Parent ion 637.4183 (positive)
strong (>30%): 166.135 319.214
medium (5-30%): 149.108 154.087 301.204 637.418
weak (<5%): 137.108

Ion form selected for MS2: [2M+H]+. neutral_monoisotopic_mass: 318.2056. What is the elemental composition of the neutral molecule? C17H26N4O2. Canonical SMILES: CC1(C)Cc2[nH]ncc2CN(C(=O)CCC2(C)CCC(=O)N2)C1. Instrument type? Bruker timsTOF Pro 2. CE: 20/40/60 eV combined. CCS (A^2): 243.0.
